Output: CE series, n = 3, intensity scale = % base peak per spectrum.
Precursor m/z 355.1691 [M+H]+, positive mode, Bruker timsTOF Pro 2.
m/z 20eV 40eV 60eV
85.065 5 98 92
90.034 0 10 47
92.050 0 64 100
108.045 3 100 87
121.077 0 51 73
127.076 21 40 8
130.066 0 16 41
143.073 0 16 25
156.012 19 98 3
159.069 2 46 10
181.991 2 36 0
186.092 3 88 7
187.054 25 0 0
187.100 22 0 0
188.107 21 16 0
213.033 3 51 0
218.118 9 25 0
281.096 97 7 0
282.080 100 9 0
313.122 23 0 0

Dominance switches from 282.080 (C13H16NO4S+) to 92.050 (C6H6N+) across the collision energy range.
Empirical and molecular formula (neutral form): C17H26N2O4S. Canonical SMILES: COC1(CC(=O)Nc2ccc(S(=O)(=O)N(C)C(C)C)cc2)CCC1.
